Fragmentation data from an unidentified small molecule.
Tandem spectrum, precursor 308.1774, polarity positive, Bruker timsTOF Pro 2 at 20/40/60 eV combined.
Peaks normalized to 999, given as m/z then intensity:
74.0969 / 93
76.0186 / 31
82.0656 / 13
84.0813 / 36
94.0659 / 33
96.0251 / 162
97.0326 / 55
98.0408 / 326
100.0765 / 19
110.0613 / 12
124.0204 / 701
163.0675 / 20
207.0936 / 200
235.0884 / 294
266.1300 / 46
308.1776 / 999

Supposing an [M+H]+ ion, M works out to 308.1774 - 1.0073 = 307.1701 Da.
With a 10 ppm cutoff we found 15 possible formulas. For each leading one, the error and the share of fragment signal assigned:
C9H22FN9S -0.5 ppm, 97%
C16H22FN3O2 +1.7 ppm, 100%
C13H23F2N3O3 -2.0 ppm, 96%
C11H23ClFN7 +4.5 ppm, 88%
C16H25N3OS -5.6 ppm, 70%
With C16H22FN3O2, the peak at m/z 100.0765 becomes C5H10NO+; with C9H22FN9S it stays unassigned.
Most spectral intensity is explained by C16H22FN3O2; it sits at +1.7 ppm with RDBE 7.
Given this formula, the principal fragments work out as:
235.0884 C12H12FN2O2+, loss of C4H11N
207.0936 C11H12FN2O+, loss of C5H11NO
124.0204 C6H3FNO+, loss of C10H20N2O
98.0408 C5H5FN+, loss of C11H18N2O2
96.0251 C5H3FN+, loss of C11H20N2O2
Suggested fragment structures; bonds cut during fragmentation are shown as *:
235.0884 *C(=O)C1CCCN(C(=O)c2ccncc2F)C1
207.0936 *C1CCCN(C(=O)c2ccncc2F)C1
124.0204 *C(=O)c1ccncc1F
98.0408 *c1ccncc1F
Solution: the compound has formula C16H22FN3O2 and SMILES CC(C)N(C)C(=O)C1CCCN(C(=O)c2ccncc2F)C1.
